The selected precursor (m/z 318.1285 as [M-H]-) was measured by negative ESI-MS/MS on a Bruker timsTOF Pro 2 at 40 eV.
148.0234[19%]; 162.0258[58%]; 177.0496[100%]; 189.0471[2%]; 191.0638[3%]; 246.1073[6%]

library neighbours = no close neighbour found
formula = C16H21N3O2S
rdbe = 8
groups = carboxylic acid; tertiary amine; benzene ring; piperazine; thiazole
name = 3-[3-methyl-4-(7-methyl-1,3-benzothiazol-2-yl)piperazin-1-yl]propanoic acid
smiles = Cc1cccc2nc(N3CCN(CCC(=O)O)CC3C)sc12
